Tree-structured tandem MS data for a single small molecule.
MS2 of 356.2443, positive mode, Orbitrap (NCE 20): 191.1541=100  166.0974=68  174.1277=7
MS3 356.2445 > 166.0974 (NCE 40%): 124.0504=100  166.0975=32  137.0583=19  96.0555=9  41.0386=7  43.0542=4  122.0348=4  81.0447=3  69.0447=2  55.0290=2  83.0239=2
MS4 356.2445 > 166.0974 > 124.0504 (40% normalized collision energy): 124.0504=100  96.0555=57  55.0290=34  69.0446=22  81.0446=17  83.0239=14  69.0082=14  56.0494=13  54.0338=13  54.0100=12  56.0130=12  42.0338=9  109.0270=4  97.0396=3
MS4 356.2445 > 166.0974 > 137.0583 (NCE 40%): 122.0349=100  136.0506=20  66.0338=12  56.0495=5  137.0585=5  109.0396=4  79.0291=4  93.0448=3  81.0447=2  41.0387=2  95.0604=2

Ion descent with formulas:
C20H30N5O+ -(C12H18N2)-> C8H12N3O+ -(C3H6)-> C5H6N3O+
C20H30N5O+ -(C12H18N2)-> C8H12N3O+ -(C2H5)-> C6H7N3O+
{"adduct": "[M+H]+", "formula": "C20H29N5O", "smiles": "CCCc1cc(NC(=O)N2Cc3ccccc3N(C)CC2CC)n(C)n1"}
